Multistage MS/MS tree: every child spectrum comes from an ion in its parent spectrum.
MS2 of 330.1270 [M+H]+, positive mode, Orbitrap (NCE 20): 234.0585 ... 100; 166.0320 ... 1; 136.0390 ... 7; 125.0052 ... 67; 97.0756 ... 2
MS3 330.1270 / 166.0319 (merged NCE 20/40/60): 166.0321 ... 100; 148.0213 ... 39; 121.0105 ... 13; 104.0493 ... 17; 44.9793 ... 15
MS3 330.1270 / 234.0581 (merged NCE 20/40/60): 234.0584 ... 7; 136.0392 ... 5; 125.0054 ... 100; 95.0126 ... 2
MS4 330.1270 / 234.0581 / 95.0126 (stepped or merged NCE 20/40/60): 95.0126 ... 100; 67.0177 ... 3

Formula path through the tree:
C17H20N3O2S+, minus C9H12N2O gives C8H8NOS+
C17H20N3O2S+, minus C5H8N2 gives C12H12NO2S+
Which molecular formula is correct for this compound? C17H19N3O2S. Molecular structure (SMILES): Cc1csc(C(=O)NCC(c2ccco2)n2nc(C)cc2C)c1.
